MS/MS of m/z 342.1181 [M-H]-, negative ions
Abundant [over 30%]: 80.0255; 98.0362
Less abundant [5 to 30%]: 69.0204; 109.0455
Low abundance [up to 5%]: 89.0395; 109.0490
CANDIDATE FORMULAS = C17H15F2N5O (+2.7 ppm), C13H20F3NO6 (+3.2 ppm), C17H18FN5S (-3.8 ppm), C14H22ClN5OS (+5.9 ppm); 58 CHNOPSFCl formulas within 10 ppm
FORMULA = C17H15F2N5O
FRAGMENTS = 109.0455 C7H6F-, 89.0395 C7H5-, 69.0204 CHN4-
GROUPS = amide, benzene ring, aryl fluoride
SMILES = n1ncn(CC(=O)NC(Cc2cccc(F)c2)c2cccc(F)c2)n1
INSTRUMENT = Bruker timsTOF Pro 2
COLLISION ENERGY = 60 eV
CCS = 178.4
